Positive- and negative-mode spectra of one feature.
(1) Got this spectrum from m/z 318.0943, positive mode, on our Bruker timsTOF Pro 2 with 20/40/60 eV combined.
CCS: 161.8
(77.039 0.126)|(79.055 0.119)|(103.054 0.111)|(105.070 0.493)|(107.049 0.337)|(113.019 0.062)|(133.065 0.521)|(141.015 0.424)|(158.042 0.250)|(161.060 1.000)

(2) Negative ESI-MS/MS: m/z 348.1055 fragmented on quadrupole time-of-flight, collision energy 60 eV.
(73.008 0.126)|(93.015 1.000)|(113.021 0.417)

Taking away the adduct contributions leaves 349.1132 from 318.0943 as [M+H-CH3OH]+; 349.1128 from 348.1055 as [M-H]-.
Formula	C18H17F2NO4
Fragments	from the [M-H]- precursor, 113.021 C6H3F2-, 93.015 C6H2F-, 73.008 C6H-
Smiles	COC(=O)C(CNC(=O)c1c(F)cccc1F)Cc1ccc(O)cc1
